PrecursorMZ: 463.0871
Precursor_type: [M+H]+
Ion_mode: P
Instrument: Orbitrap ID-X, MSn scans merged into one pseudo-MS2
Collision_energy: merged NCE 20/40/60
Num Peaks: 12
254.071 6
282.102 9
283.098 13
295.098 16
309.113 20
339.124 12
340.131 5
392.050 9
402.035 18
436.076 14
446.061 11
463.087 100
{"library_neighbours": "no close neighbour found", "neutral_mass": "462.0804", "formula": "C22H19BrN6O", "fragments": "446.061 C22H17BrN5O+; 402.035 C20H13BrN5+; 392.050 C19H15BrN5+; 283.098 C18H11N4+", "neutral_losses": "H3N (ammonia) to 446.061", "class": "Pyridines and derivatives / Bipyridines and oligopyridines", "smiles": "Nc1ncnc2nc(-c3ccc(N4CCOCC4)nc3)cc(-c3cccc(Br)c3)c12"}
